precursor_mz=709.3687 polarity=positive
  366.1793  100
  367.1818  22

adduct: [2M+Na]+
formula: C19H25N3O3
precursor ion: C38H50N6NaO6+
instrument: Bruker timsTOF Pro 2
collision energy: 60 eV
ccs: 251.1
